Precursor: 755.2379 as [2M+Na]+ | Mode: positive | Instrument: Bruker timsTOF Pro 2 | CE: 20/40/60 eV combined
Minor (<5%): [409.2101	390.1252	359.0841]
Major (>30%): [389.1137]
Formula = C17H22N2O5S
